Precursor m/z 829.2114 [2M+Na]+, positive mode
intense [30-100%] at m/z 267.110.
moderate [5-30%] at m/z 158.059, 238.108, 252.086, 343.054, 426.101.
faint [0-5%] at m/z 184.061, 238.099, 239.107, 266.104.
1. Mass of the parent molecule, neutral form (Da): 403.1114
2. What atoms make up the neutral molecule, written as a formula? C18H18FN5O3S
3. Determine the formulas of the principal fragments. 426.101 C18H18FN5NaO3S+
4. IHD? 12
5. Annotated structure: COc1ccccc1N(Cc1nnnn1C1CC1)S(=O)(=O)c1ccc(F)cc1
6. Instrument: Bruker timsTOF Pro 2
7. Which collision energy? 60 eV
8. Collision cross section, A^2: 275.9
